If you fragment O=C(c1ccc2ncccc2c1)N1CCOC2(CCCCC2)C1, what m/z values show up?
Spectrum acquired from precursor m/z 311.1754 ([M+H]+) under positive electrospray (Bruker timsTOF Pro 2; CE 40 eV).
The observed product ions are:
LARGE (over 30%): m/z 311.176 [C19H23N2O2+] 158.061 [C10H8NO+]
MEDIUM (5 to 30%): m/z 130.066 [C9H8N+] 129.058 [C9H7N+]
SMALL (up to 5%): m/z 185.071 [C11H9N2O+] 217.097 [C12H13N2O2+] 154.123 [C9H16NO+] 215.082 [C12H11N2O2+]
